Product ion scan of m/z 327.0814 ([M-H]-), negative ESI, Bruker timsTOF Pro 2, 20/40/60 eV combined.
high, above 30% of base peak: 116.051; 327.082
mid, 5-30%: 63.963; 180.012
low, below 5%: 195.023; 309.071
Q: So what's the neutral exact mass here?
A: 328.0882
Q: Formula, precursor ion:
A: C17H15N2O3S-
Q: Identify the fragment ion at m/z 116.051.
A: C8H6N-
Q: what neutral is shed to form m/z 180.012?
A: C9H9NO
Q: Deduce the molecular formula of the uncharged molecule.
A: C17H16N2O3S
Q: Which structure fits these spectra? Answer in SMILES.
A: C1(O)Cc2ccccc2C1NS(=O)(=O)Cc1cccc(C#N)c1
Q: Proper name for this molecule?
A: 1-(3-cyanophenyl)-N-[(1S,2R)-2-hydroxy-2,3-dihydro-1H-inden-1-yl]methanesulfonamide
